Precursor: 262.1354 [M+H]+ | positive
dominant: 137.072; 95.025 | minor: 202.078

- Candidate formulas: C14H16FN3O (+1.5 ppm), C9H16F5N3 (+6.5 ppm), C14H19N3S (-7.1 ppm); 12 CHNOPSFCl formulas within 10 ppm
- Molecular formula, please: C14H16FN3O
- Main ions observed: 137.072 C7H9N2O+; 95.025 C4H3N2O+
- Top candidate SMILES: Cc1ccc(NC(=O)c2ccn(C(C)C)n2)c(F)c1
- MS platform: Bruker timsTOF Pro 2
- Collision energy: 20/40/60 eV combined
- CCS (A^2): 160.5
